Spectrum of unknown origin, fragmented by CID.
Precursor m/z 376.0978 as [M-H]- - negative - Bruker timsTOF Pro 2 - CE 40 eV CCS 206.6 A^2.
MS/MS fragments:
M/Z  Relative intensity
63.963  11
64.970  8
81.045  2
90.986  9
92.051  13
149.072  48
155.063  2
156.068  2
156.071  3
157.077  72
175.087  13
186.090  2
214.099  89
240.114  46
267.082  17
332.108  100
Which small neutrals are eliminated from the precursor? CO2 (carbon dioxide) to 332.108. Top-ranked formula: C17H19N3O5S. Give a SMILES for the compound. Cc1c(C(=O)O)cnn1-c1ccc(C(=O)N(C)C2CCS(=O)(=O)C2)cc1. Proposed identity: 1-{4-[(1,1-dioxo-1lambda6-thiolan-3-yl)(methyl)carbamoyl]phenyl}-5-methyl-1H-pyrazole-4-carboxylic acid.
